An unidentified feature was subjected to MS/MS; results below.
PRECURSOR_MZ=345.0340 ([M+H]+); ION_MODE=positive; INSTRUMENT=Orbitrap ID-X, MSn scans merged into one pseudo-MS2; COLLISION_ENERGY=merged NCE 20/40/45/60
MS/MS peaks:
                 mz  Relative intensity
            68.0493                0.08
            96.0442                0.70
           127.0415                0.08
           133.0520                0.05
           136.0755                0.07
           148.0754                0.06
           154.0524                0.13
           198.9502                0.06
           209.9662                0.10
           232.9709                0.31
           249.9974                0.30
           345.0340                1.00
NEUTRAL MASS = 344.0273
FORMULA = C15H13BrN4O
SMILES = N#Cc1cc(Br)cnc1N1CC(COc2cccnc2)C1
